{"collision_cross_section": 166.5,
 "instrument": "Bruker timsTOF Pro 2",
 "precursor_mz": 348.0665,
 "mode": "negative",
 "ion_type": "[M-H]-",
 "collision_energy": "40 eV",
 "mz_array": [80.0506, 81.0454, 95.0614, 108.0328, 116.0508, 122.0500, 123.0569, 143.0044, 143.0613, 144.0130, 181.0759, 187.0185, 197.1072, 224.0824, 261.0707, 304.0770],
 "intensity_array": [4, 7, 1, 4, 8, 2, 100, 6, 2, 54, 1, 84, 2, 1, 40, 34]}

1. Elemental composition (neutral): C15H15N3O5S
2. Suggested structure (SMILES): Cn1cc(S(=O)(=O)N2CC(C(=O)O)c3ccccc32)cc1C(N)=O
